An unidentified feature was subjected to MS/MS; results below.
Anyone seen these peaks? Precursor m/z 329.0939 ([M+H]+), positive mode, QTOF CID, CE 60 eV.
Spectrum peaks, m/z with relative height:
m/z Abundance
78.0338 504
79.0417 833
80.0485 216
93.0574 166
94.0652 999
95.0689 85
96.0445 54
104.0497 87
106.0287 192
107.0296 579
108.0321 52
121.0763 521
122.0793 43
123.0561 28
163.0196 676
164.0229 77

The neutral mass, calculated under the [M+H]+ assumption, is 329.0939 - 1.0073 = 328.0866 Da.
Elemental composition C17H13FN2O4 (+2.1 ppm, RDBE 12), picked from 82 formulas within 10 ppm.
Annotated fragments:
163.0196 C9H4FO2+, loss of C8H10N2O2
121.0763 C7H9N2+, loss of C10H5FO4
107.0296 C7H4F+, loss of C10H10N2O4
106.0287 C6H4NO+, loss of C11H10FNO3
79.0417 C5H5N+, loss of C12H9FNO4
78.0338 C5H4N+, loss of C12H10FNO4
Which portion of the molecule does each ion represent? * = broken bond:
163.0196 *C(=O)c1cc2cc(F)ccc2o1
106.0287 *C(=O)c1ccncc1
79.0417 *c1ccncc1
78.0338 *c1ccncc1
Identified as O=C(NCCOC(=O)c1cc2cc(F)ccc2o1)c1ccncc1 (molecular formula C17H13FN2O4).
